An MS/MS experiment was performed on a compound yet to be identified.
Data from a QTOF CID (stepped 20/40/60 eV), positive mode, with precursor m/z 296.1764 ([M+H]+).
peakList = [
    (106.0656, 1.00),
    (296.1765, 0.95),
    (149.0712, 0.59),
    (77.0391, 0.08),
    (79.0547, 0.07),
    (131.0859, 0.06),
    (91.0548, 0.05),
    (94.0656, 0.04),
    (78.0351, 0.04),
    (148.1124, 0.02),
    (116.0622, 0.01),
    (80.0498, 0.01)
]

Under [M+H]+, neutral M equals 296.1764 - 1.0073 = 295.1691 Da.
For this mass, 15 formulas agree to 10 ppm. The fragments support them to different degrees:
C15H22FN3O2 -1.6 ppm, 100%
C18H21N3O +2.2 ppm, 98%
C15H25N3OS -9.2 ppm, 98%
Rather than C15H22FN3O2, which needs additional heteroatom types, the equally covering C18H21N3O is selected (+2.2 ppm, RDBE 10).
Taking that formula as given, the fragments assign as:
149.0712 C8H9N2O+, loss of C10H13N
131.0859 C10H11+, loss of C8H11N3O
106.0656 C7H8N+, loss of C11H14N2O
79.0547 C6H7+, loss of C12H15N3O
77.0391 C6H5+, loss of C12H17N3O; phenyl
The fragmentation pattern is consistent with Cc1ccncc1CNC(=O)NCC1CC1c1ccccc1, formula C18H21N3O.
